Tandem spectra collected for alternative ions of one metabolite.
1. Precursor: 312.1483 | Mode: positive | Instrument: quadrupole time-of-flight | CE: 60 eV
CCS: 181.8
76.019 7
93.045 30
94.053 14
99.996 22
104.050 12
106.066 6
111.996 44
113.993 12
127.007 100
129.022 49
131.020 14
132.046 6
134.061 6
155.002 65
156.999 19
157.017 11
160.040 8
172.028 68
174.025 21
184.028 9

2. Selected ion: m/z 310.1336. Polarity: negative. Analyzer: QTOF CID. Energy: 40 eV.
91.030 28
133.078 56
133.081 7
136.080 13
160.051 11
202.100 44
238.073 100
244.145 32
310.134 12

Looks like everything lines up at 311.1410 from 312.1483 as [M+H]+; 311.1409 from 310.1336 as [M-H]- neutral.
{"formula": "C15H22ClN3O2", "fragments": "from the [M+H]+ precursor, 172.028 C6H7ClN3O+, 155.002 C6H4ClN2O+, 129.022 C5H6ClN2+, 127.007 C5H4ClN2+, 111.996 C5H3ClN+", "smiles": "CCC(CO)Nc1ncc(C(=O)NC2CCCC2)cc1Cl"}
